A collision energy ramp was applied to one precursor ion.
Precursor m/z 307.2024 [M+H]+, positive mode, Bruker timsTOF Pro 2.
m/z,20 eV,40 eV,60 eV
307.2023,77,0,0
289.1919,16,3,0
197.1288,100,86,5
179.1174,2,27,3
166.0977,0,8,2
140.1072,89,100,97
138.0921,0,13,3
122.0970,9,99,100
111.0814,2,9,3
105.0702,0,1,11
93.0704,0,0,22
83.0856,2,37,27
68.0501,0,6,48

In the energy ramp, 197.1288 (C10H17N2O2+) starts as the base peak and 122.0970 (C8H12N+) ends as it.
{"fragments": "289.1919 C17H25N2O2+; 197.1288 C10H17N2O2+; 179.1174 C10H15N2O+; 140.1072 C8H14NO+; 138.0921 C8H12NO+; 122.0970 C8H12N+; 105.0702 C8H9+; 93.0704 C7H9+", "formula": "C17H26N2O3", "smiles": "O=C(CC1CCCC1)NCC(=O)N1CC2CC3CC2C1C3O"}
